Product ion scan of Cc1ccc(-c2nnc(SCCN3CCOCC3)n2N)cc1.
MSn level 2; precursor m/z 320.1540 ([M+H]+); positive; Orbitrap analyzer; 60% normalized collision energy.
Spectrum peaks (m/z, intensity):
High [over 30%]: 114.0909
Mid [5 to 30%]: 84.0804	70.0647
Low [up to 5%]: 86.0960	42.0337
